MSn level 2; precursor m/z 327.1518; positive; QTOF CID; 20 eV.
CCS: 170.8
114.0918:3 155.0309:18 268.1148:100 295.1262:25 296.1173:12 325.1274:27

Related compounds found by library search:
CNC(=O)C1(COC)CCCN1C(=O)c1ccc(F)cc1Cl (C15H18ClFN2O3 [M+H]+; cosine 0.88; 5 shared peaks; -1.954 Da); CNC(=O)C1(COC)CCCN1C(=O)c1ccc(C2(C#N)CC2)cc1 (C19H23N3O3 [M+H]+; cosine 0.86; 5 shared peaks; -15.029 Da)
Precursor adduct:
[M+H]+
Neutral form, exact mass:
326.1442
Elemental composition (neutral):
C16H20F2N2O3
Present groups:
amide, methoxy, benzene ring, pyrrolidine, aryl fluoride
Elucidated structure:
CNC(=O)C1(COC)CCCN1C(=O)c1cc(C)c(F)cc1F
